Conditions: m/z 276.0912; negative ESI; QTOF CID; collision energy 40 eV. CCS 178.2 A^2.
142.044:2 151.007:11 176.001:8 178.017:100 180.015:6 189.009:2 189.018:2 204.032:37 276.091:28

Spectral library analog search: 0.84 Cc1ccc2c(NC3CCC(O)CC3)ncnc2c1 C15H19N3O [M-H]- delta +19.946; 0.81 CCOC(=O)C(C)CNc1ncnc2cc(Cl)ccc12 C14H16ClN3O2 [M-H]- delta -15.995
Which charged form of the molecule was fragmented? [M-H]-
Predicted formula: C14H16ClN3O
Give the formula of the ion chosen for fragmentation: C14H15ClN3O-
Key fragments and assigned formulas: 204.032 C10H7ClN3-, 178.017 C8H5ClN3-, 176.001 C8H3ClN3-
Suggested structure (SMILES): OC1CCC(Nc2ncnc3cc(Cl)ccc23)CC1
